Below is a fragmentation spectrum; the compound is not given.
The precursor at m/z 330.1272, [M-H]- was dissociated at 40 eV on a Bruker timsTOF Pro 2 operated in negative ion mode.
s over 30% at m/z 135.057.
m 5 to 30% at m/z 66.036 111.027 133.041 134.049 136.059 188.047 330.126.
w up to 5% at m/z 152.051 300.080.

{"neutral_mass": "331.1332", "fragments": "300.080 C15H11FN3O3-; 135.057 C7H7N2O-; 134.049 C7H6N2O-; 133.041 C7H5N2O-; 111.027 C6H4FO-", "formula": "C17H18FN3O3", "groups": "amide, methoxy, benzene ring, pyrimidine, aryl fluoride", "smiles": "COc1ccc(F)cc1C(C)NC(=O)c1cc(=O)[nH]c(C2CC2)n1", "name": "2-cyclopropyl-N-[1-(5-fluoro-2-methoxyphenyl)ethyl]-6-oxo-1,6-dihydropyrimidine-4-carboxamide"}
